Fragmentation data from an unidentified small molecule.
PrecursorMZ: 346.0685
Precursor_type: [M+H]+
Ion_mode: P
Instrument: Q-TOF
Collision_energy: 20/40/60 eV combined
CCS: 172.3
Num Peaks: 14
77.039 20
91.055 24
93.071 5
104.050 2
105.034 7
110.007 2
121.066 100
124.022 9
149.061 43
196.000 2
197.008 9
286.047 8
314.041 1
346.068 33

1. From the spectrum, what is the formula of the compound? C16H15N3O2S2
2. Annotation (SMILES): COC(=O)C(Sc1nnc(-c2cccs2)n1C)c1ccccc1
